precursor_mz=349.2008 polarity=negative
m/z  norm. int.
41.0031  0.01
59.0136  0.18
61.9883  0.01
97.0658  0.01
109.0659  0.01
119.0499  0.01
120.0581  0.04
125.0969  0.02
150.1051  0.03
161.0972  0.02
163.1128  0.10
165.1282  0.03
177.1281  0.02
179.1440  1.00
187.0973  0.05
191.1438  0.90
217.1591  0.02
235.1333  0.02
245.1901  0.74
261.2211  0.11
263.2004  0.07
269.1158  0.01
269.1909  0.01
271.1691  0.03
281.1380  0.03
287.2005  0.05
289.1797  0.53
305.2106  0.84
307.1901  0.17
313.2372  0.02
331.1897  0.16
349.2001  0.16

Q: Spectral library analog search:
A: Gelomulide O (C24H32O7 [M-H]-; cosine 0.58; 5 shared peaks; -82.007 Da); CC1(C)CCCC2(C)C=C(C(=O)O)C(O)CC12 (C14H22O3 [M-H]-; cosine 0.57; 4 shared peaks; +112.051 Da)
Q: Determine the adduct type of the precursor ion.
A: [M-H]-
Q: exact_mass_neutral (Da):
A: 350.2093
Q: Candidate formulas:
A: C15H31ClN4O3 (-1.1 ppm), C18H32F2O2S (-2.9 ppm), C20H30O5 (-3.6 ppm); 12 CHNOPSFCl formulas within 5 ppm
Q: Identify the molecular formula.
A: C20H30O5
Q: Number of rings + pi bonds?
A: 6
Q: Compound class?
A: Fatty Acyls / Eicosanoids
Q: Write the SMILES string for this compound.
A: CCC=CCC1C(=O)C=CC1(CCCCCCCC(=O)O)OC(C)=O
Q: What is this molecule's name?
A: 2-Cyclopentene-1-octanoic acid, 1-(acetyloxy)-4-oxo-5-[(2Z)-2-penten-1-yl]-
Q: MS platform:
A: Orbitrap ID-X, MSn scans merged into one pseudo-MS2
Q: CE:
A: NCE 20/30/40/60 merged
